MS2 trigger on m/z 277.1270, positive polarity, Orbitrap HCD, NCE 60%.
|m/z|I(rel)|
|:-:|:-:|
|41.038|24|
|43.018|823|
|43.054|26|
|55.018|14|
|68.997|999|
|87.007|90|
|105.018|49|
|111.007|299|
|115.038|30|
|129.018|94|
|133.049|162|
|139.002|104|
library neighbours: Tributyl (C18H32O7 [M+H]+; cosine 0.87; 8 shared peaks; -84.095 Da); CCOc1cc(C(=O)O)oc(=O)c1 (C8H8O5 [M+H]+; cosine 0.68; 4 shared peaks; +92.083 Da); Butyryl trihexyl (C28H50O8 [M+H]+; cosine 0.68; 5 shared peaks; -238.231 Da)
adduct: [M+H]+
neutral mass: 276.1209
candidate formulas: C11H15F3N4O (-0.3 ppm), C13H19ClF2N2 (-2.7 ppm), C12H20O7 (-4.3 ppm); 10 CHNOPSFCl formulas within 5 ppm
formula: C12H20O7
precursor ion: C12H21O7+
fragments: 139.002 C6H3O4+; 133.049 C5H9O4+; 129.018 C5H5O4+; 111.007 C5H3O3+; 68.997 C3HO2+; 43.018 C2H3O+
class: Tricarboxylic acids and derivatives
groups: ester; alcohol
name: Triethyl
smiles: CCOC(=O)CC(O)(CC(=O)OCC)C(=O)OCC
